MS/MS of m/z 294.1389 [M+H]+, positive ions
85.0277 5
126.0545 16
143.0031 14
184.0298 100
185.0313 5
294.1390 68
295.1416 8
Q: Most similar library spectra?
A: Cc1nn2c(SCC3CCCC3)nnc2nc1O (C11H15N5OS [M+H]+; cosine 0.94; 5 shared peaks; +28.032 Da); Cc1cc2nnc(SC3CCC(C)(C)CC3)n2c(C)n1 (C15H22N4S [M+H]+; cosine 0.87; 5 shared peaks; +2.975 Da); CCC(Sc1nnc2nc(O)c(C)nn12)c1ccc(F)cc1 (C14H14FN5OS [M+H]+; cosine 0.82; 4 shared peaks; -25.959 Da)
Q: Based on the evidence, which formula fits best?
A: C13H19N5OS
Q: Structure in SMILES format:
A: C1CCCCCC1CSc1nnc2nc(O)c(C)nn12
Q: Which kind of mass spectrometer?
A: Bruker timsTOF Pro 2
Q: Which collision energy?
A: 20/40/60 eV combined
Q: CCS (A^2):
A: 174.1
